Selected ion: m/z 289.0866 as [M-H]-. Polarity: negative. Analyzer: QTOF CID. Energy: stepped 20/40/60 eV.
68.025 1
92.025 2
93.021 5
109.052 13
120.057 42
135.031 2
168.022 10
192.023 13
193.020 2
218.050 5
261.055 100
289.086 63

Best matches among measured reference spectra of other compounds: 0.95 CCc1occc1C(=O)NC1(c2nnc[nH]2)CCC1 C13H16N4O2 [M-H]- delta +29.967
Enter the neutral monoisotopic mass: 290.0934
Candidate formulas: C6H17Cl2FN8 (+0.5 ppm), C14H15ClN4O (+1.5 ppm), C17H13F3O (+7.0 ppm), C15H10N6O (+7.8 ppm), C7H20ClN4O4P (+9.7 ppm); 50 CHNOPSFCl formulas within 10 ppm
Which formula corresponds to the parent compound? C14H15ClN4O
What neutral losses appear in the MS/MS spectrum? C2H4 (ethylene) to 261.055
Enter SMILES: Cc1cc(Cl)ccc1C(=O)NC1(c2nnc[nH]2)CCC1
Name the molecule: 4-chloro-2-methyl-N-[1-(4H-1,2,4-triazol-3-yl)cyclobutyl]benzamide
